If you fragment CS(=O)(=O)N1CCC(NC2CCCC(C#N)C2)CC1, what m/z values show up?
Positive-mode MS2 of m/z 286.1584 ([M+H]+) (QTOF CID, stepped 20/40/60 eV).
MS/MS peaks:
MZ | 77.0372 | 81.0687 | 82.0652 | 83.0740 | 84.0810 | 92.0485 | 108.0106 | 162.0588 | 163.0559 | 164.0496 | 176.1224 | 286.1570
Height | 4 | 10 | 8 | 11 | 97 | 10 | 16 | 75 | 6 | 6 | 11 | 100
label | C6H5+ | C6H9+ | C5H8N+ | C5H9N+ | C5H10N+ | C6H6N+ | C2H6NO2S+ | C6H12NO2S+ | - | - | - | C13H24N3O2S+
Ion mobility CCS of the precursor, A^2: 166.8
